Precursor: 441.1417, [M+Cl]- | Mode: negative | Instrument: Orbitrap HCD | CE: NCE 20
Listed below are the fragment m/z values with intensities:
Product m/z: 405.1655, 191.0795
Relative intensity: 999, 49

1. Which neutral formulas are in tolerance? C19H21F3N6O (-1.5 ppm), C11H23ClF4N10 (-2.2 ppm), C12H27FN4O10 (+2.9 ppm), C18H34ClF3S2 (-4.8 ppm); 66 CHNOPSFCl formulas within 5 ppm
2. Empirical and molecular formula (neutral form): C19H21F3N6O
3. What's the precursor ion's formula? C19H21ClF3N6O-
4. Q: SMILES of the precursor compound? Cc1cc(C)n(-c2ccc(NC(=O)c3cnn(C(C)(C)C)c3C(F)(F)F)cn2)n1
